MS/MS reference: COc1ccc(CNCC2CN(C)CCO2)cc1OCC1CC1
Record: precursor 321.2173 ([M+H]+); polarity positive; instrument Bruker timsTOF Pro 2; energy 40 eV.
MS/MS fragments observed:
# intense (> 30 %)
137.0605 [C8H9O2+]
# moderate (5–30 %)
191.1071 [C12H15O2+] / 122.0378 [C7H6O2+]
# faint (≤ 5 %)
190.1249 [C12H16NO+]
Ion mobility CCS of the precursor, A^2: 172.0
